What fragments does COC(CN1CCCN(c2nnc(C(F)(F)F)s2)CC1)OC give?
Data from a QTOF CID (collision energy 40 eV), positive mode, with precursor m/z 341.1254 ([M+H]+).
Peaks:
114.092 25 C6H12NO+
182.000 32 C4H3F3N3S+
196.016 10 C5H5F3N3S+
208.016 23 C6H5F3N3S+
210.032 93 C8H8N3O2S+
222.031 100 C7H7F3N3S+
236.047 59 C8H9F3N3S+
249.043 8
